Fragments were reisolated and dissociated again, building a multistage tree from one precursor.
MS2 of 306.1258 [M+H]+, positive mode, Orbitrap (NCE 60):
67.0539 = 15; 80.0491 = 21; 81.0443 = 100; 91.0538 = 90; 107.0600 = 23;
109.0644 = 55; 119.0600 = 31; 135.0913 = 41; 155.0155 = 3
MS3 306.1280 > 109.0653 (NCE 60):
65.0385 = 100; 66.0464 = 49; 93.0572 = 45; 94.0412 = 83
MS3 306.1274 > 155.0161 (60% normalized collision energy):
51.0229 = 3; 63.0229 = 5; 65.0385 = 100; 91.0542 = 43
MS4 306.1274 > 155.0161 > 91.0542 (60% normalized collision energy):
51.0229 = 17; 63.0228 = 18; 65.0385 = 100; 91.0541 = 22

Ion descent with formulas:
C15H20N3O2S+ -(C8H13N3)-> C7H7O2S+ -(O2S)-> C7H7+
Question: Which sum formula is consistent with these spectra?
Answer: C15H19N3O2S
Question: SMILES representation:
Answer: Cc1cccc(S(=O)(=O)N2CCCCC2c2ccn[nH]2)c1
